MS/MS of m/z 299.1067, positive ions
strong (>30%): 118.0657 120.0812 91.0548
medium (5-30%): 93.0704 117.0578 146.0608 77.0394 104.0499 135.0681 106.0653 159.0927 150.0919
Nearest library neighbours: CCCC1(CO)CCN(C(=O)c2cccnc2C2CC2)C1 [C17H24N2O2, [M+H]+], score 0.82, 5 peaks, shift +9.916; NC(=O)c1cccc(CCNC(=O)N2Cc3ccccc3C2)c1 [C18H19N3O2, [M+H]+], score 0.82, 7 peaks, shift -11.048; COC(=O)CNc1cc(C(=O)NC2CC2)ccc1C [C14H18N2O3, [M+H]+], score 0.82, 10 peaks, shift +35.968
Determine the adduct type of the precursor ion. [M+H]+
Possible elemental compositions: C13H18N2O4S (+2.3 ppm), C14H11FN6O (+5.3 ppm), C15H16F2O4 (-7.5 ppm), C13H19ClN4S (-8.3 ppm); 44 CHNOPSFCl formulas within 10 ppm
Write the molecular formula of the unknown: C13H18N2O4S
Main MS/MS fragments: 120.0812 C8H10N+; 118.0657 C8H8N+; 117.0578 C8H7N+; 93.0704 C7H9+; 91.0548 C7H7+
SMILES: C(=O)(CNc1cccc(S(=O)(=O)NC2CC2)c1C)OC
Which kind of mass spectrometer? Bruker timsTOF Pro 2
Which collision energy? 40 eV
CCS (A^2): 171.6
